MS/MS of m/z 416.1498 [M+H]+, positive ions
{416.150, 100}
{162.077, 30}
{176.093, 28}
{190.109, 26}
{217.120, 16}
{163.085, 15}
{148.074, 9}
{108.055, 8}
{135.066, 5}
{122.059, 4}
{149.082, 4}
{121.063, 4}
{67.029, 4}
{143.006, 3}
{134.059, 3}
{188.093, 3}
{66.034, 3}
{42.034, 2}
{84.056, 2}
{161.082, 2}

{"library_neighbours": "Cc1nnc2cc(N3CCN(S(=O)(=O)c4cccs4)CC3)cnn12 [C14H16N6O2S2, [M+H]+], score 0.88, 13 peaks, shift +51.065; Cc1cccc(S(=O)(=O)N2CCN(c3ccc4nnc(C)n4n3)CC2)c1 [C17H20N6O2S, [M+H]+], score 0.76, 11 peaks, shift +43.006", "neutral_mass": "415.1427", "formula": "C18H21N7O3S", "precursor_ion": "C18H22N7O3S+", "fragments": "217.120 C10H13N6+; 190.109 C9H12N5+; 176.093 C8H10N5+; 163.085 C7H9N5+; 162.077 C7H8N5+", "groups": "amide, sulfonamide, benzene ring, piperazine", "name": "N-{4-[(4-{3-METHYL-[1,2,4]TRIAZOLO[4,3-B]PYRIDAZIN-7-YL}PIPERAZIN-1-YL)SULFONYL]PHENYL}ACETAMIDE", "smiles": "CC(=O)Nc1ccc(S(=O)(=O)N2CCN(c3cnn4c(C)nnc4c3)CC2)cc1", "instrument": "Orbitrap ID-X, MSn scans merged into one pseudo-MS2", "collision_energy": "NCE 20/40/45/60 merged"}
